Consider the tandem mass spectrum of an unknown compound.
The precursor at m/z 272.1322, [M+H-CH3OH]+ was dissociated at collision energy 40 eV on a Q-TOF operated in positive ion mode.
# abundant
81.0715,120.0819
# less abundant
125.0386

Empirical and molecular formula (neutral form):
C14H25NO4S
Elucidated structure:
COC1CCC2OCCN(S(=O)(=O)CC3CCC3)C2C1
